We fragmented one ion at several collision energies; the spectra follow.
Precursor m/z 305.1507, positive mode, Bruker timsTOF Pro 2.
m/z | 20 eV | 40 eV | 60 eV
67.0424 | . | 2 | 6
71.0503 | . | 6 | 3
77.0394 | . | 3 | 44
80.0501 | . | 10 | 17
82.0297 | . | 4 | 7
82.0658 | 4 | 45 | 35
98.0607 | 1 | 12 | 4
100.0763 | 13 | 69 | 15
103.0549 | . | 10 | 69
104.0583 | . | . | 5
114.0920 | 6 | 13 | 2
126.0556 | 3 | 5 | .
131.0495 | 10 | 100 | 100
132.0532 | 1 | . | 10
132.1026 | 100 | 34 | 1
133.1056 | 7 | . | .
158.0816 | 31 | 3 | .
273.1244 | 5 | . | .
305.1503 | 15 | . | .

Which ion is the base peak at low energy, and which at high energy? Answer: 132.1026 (C6H14NO2+) and 131.0495 (C9H7O+), respectively.
Adduct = [M+H]+
Fragments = 158.0816 C7H12NO3+; 132.1026 C6H14NO2+; 131.0495 C9H7O+; 114.0920 C6H12NO+; 103.0549 C8H7+; 100.0763 C5H10NO+; 98.0607 C5H8NO+; 82.0658 C5H8N+
Formula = C16H20N2O4
Smiles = COCC1CC(O)CN1C(=O)NCc1coc2ccccc12
